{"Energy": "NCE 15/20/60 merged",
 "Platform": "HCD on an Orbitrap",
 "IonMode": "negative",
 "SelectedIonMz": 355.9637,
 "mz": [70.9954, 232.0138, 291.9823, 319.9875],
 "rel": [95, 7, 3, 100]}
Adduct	[M+Cl]-
Candidate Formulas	C8H6Cl2FN7O2 (-0.3 ppm), C9H9ClF4NO3P (-0.5 ppm), C9H10Cl2N5O2P (-1.9 ppm), C11H7ClF3N3OS (-2.3 ppm); 38 CHNOPSFCl formulas within 5 ppm
Formula	C11H7ClF3N3OS
Fragments	319.9875 C11H6ClF3N3OS-
Smiles	Cc1nnsc1C(=O)Nc1cc(C(F)(F)F)ccc1Cl
